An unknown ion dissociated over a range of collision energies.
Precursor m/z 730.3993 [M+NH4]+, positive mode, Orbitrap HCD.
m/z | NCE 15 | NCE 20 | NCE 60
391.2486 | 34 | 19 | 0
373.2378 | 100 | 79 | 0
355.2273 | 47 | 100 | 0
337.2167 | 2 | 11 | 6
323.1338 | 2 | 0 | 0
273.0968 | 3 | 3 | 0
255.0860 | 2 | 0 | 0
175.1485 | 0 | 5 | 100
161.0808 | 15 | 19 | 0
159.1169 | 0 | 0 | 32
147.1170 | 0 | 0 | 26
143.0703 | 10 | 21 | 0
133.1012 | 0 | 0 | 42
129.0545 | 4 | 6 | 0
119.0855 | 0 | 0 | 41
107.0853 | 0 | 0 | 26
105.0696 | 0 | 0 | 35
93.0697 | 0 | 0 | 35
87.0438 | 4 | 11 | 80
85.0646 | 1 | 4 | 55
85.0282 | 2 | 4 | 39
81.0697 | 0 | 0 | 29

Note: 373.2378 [C23H33O4+] is the top peak at low CE, replaced by 175.1485 [C13H19+] once the energy is high.
FRAGMENTS	391.2486 C23H35O5+; 373.2378 C23H33O4+; 355.2273 C23H31O3+; 337.2167 C23H29O2+; 175.1485 C13H19+; 161.0808 C7H13O4+; 159.1169 C12H15+; 147.1170 C11H15+
FORMULA	C36H56O14
SMILES	COC1C(O)C(OC2CC(O)C3(C)C(CCC4C3CCC3(C)C(C5=CC(=O)OC5)CCC43O)C2)OC(C)C1OC1OC(CO)C(O)C(O)C1O
NAME	Acobioside a
REPORTED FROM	Acokanthera oblongifolia
